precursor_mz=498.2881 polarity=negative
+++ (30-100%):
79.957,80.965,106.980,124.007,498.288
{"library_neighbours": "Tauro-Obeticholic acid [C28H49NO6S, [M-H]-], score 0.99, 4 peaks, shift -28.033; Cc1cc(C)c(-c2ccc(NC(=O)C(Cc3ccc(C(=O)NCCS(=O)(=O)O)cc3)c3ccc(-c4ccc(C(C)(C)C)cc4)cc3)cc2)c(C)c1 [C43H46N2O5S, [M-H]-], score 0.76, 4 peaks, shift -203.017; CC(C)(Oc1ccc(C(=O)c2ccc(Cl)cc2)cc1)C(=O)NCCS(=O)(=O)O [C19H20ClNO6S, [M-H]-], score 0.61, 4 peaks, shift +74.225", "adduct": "[M-H]-", "candidate_formulas": "C27H46FNO2S2 (0.0 ppm), C23H47Cl2N3O4 (+2.0 ppm), C26H45NO6S (-2.8 ppm); 51 CHNOPSFCl formulas within 5 ppm", "formula": "C26H45NO6S", "fragments": "124.007 C2H6NO3S-, 106.980 C2H3O3S-, 80.965 HO3S-, 79.957 O3S-", "diagnostic_ions": "124.007 = taurine, 79.957 = SO3 radical anion", "class": "Steroids and steroid derivatives / Bile acids, alcohols and derivatives", "np_class": "Terpenoids > Steroids > Cholane steroids", "name": "Taurodeoxycholic acid", "smiles": "CC(CCC(=O)NCCS(=O)(=O)O)C1CCC2C3CCC4CC(O)CCC4(C)C3CC(O)C12C", "main_genus": "Homo", "instrument": "Orbitrap ID-X", "collision_energy": "NCE 60"}
